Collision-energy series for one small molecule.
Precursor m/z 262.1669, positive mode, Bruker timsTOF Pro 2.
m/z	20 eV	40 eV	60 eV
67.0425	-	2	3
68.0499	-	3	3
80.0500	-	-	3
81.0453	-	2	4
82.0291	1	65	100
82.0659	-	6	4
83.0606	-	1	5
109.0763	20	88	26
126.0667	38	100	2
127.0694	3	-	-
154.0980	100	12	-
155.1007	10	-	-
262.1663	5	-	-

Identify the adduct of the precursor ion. [M+H]+
Can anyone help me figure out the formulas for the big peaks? 154.0980 C7H12N3O+, 126.0667 C5H8N3O+, 109.0763 C6H9N2+
Formula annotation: C13H19N5O
Translate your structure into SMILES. CCOc1cc(N(C)C(C)c2cnn(C)c2)ncn1
